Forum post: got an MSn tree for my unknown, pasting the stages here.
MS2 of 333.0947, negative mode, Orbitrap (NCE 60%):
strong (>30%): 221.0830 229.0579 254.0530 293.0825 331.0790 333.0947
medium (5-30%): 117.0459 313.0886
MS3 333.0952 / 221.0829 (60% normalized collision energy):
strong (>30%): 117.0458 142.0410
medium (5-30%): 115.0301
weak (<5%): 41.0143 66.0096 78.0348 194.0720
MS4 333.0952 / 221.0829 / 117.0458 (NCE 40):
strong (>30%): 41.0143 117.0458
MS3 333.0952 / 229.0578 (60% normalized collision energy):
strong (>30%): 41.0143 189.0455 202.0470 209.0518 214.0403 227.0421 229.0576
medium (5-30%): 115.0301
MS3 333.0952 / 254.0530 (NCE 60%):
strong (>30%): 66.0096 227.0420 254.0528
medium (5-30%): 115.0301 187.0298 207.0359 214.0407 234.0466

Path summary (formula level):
C19H11F2N4-, minus C6H2F2 gives C13H9N4-
C19H11F2N4-, minus C5H5N gives C14H6F2N3-
Question: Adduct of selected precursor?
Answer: [M-H]-
Question: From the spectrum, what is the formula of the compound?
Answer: C19H12F2N4
Question: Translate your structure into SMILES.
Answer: Fc1ccc(Nc2nc(-c3ccncc3)nc3ccccc23)cc1F
